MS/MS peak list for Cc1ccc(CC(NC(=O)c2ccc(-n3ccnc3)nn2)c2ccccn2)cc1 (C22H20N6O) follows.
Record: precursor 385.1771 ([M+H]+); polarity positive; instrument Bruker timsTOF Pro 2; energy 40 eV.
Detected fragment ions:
HIGH, 30-100%: 196.1127
MID, 5-30%: 181.0891,180.0815,107.0608
LOW, 0-5%: 194.0969,146.0589
